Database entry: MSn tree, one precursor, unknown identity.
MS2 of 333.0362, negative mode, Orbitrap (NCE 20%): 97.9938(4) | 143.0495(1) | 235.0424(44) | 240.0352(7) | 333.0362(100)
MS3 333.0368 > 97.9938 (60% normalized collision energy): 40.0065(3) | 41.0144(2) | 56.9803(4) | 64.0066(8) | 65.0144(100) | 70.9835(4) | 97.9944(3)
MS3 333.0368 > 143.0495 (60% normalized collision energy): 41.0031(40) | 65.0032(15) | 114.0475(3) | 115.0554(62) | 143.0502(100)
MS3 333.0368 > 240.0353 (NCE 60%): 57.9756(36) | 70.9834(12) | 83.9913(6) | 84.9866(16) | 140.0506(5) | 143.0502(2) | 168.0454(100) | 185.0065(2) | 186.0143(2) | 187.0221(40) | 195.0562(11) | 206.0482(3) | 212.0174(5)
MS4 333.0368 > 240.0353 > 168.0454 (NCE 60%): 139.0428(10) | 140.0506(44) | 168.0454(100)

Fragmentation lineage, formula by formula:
C15H13N2O3S2- -(C12H11O3S)-> C3H2N2S-
1. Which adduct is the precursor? [M-H]-
2. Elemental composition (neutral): C15H14N2O3S2
3. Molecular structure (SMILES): CCOc1ccc(S(=O)(=O)Nc2nccs2)c2ccccc12
